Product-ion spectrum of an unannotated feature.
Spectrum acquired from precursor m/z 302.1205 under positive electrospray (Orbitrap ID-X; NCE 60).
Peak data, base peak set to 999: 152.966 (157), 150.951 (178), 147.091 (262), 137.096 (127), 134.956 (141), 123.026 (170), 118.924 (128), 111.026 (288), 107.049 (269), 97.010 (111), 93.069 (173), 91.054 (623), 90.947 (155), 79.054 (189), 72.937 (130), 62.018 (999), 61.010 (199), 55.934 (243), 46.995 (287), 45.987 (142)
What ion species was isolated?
[M+H-H2O]+
How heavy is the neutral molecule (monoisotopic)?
319.1242
Formula, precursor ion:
C17H20NO2S+
Main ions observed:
137.096 C9H13O+, 111.026 C6H7S+, 107.049 C7H7O+, 97.010 C5H5S+, 93.069 C7H9+, 91.054 C7H7+, 79.054 C6H7+
Give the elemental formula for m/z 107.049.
C7H7O+
The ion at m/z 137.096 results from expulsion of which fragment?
C8H7NOS
Which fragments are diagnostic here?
91.054 = benzyl/tropylium
MolecularFormula:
C17H21NO3S
Determine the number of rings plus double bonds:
8
What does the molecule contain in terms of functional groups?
amide; alcohol; benzene ring; thiophene
Putative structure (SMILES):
CC(C)c1ccc(OCC(=O)NCC(O)c2cccs2)cc1
